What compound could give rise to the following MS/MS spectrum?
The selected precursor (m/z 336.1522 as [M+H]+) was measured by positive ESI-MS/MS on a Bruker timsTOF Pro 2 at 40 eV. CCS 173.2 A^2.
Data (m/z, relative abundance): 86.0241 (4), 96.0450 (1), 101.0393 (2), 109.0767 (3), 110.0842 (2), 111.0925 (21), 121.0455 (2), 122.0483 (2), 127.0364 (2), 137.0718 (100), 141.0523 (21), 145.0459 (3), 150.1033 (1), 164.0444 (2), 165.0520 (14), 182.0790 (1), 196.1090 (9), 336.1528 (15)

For [M+H]+ the neutral molecule weighs 336.1522 - 1.0073 = 335.1449.
Candidate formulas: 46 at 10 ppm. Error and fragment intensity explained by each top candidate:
C17H19F2N3O2 +1.2 ppm, 100%
C12H17N9O3 -1.5 ppm, 100%
C14H20F3N3O3 -2.2 ppm, 99%
C10H16F3N9O +5.8 ppm, 100%
C12H22FN5O3S +6.5 ppm, 97%
The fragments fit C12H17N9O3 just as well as C17H19F2N3O2, but the true formula is C17H19F2N3O2 (+1.2 ppm, RDBE 9).
Can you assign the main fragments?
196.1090 C9H14N3O2+, loss of C8H6F2
165.0520 C10H7F2+, loss of C7H13N3O2
141.0523 C8H7F2+, loss of C9H13N3O2
111.0925 C6H11N2+, loss of C11H9F2NO2
86.0241 C3H4NO2+, loss of C14H16F2N2
Identified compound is 5-(3,4-difluorophenyl)-1-(1,3,5-trimethyl-1H-pyrazole-4-carbonyl)pyrrolidin-3-ol; C17H19F2N3O2; Cc1nn(C)c(C)c1C(=O)N1CC(O)CC1c1ccc(F)c(F)c1
